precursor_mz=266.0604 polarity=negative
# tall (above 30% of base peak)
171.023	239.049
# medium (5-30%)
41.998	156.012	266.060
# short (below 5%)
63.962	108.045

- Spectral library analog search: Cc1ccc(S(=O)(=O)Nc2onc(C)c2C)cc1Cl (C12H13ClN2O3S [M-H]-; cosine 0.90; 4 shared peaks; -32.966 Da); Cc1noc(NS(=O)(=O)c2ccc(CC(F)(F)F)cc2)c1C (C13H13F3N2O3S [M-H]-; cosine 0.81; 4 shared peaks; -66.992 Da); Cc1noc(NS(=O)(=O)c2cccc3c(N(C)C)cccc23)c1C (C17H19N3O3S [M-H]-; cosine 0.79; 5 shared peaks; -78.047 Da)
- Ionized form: [M-H]-
- Candidate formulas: C11H13N3O3S (-0.3 ppm), C9H15F2N3S2 (+0.5 ppm), C14H9F4N (+2.1 ppm), C12H6FN7 (+3.0 ppm), C8H11F2N3O5 (+3.7 ppm); 14 CHNOPSFCl formulas within 5 ppm
- Neutral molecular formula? C11H13N3O3S
- So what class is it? Benzenoids > Benzene and substituted derivatives > Benzenesulfonamides
- Annotation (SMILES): Cc1noc(NS(=O)(=O)c2ccc(N)cc2)c1C
- Which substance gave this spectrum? sulfisoxazole
- Which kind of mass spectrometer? Orbitrap ID-X
- Collision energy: 30% (normalized)
